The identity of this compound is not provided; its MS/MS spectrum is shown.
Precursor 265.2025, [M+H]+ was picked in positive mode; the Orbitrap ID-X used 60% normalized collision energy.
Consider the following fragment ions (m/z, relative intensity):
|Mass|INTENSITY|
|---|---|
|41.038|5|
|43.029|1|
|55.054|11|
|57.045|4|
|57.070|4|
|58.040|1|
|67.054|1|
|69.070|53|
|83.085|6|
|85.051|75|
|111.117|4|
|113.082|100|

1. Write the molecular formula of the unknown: C14H24N4O
2. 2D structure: CCn1cnnc1NC(=O)CC1CCCCC1(C)C
